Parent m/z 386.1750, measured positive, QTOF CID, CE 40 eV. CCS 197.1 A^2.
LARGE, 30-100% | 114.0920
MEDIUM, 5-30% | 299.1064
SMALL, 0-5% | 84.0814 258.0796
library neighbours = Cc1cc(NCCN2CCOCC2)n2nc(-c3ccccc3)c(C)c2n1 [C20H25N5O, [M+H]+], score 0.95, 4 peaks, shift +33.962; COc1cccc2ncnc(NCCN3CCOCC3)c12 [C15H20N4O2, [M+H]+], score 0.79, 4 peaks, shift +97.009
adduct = [M+H]+
candidate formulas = C17H24F5NO3 (+0.2 ppm), C16H33FNO2PS2 (+0.7 ppm), C20H24ClN5O (+2.0 ppm), C11H28N7O4PS (+4.2 ppm), C13H20F5N7O (+7.2 ppm); 82 CHNOPSFCl formulas within 10 ppm
formula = C20H24ClN5O
groups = tertiary amine, benzene ring, morpholine, pyrazole, pyrimidine, aryl chloride
smiles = Cc1cc(NCCN2CCOCC2)n2nc(-c3ccc(Cl)cc3)c(C)c2n1
